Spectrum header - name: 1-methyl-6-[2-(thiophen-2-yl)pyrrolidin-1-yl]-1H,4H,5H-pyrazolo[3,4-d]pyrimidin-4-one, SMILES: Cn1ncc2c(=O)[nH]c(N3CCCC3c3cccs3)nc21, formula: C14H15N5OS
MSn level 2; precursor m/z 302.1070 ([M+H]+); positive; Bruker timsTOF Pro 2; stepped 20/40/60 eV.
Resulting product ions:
n,mz,Rel. Int.,Ion
1,77.039,3,
2,91.055,5,
3,94.040,3,
4,97.011,20,C5H5S+
5,103.055,10,
6,122.059,14,
7,124.051,6,
8,135.027,6,C8H7S+
9,137.043,23,C8H9S+
10,149.046,14,C6H5N4O+
11,150.054,9,C6H6N4O+
12,166.073,11,C6H8N5O+
13,178.073,13,C7H8N5O+
14,190.073,3,C8H8N5O+
15,218.104,9,C10H12N5O+
16,302.108,100,C14H16N5OS+
